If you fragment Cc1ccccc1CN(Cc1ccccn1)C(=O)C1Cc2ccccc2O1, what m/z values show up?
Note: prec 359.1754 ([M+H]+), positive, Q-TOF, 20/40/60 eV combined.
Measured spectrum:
77.0393 7 (C6H5+)
79.0549 6 (C6H7+)
103.0548 5 (C8H7+)
105.0704 100 (C8H9+)
359.1759 18 (C23H23N2O2+)
CCS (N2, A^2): 183.6
